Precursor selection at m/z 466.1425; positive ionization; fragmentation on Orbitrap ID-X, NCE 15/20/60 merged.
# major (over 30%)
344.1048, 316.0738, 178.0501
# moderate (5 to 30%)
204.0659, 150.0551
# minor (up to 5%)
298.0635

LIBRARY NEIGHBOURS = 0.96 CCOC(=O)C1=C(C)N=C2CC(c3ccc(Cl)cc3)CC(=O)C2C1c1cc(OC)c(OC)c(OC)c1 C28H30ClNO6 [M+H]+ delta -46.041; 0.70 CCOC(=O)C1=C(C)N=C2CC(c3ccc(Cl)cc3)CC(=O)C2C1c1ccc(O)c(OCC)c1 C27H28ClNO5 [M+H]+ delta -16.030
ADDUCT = [M+H]+
FORMULA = C26H24ClNO5
PRECURSOR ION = C26H25ClNO5+
SMILES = CCOC(=O)C1=C(C)NC2=C(C(=O)CC(c3ccc(Cl)cc3)C2)C1c1ccc2c(c1)OCO2
